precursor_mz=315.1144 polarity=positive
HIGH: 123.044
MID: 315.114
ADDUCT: [M+H]+
FORMULA: C17H15FN2O3
FRAGMENTS: 123.044 C7H7O2+
GROUPS: amide, benzene ring, furan, aryl fluoride
SMILES: Cc1cc(C(=O)NCc2cc(-c3ccc(F)cc3)on2)c(C)o1
INSTRUMENT: Orbitrap ID-X
COLLISION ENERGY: NCE 15%
